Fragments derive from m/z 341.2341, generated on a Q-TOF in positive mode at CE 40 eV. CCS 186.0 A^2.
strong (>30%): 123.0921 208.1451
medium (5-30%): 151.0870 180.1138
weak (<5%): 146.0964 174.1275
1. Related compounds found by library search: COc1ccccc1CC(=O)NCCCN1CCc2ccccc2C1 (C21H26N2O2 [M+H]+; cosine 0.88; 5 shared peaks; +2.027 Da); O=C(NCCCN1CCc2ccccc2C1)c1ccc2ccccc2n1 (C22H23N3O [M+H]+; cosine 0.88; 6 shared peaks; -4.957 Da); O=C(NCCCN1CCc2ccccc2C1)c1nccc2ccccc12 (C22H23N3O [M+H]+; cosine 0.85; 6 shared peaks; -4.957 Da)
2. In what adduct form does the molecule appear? [M+H]+
3. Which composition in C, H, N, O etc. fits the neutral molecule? C20H28N4O
4. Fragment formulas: 208.1451 C11H18N3O+; 151.0870 C8H11N2O+; 123.0921 C7H11N2+
5. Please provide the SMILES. Cc1nn(C)c(C)c1CC(=O)NCCCN1CCc2ccccc2C1
6. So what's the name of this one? N-[3-(1,2,3,4-tetrahydroisoquinolin-2-yl)propyl]-2-(1,3,5-trimethyl-1H-pyrazol-4-yl)acetamide
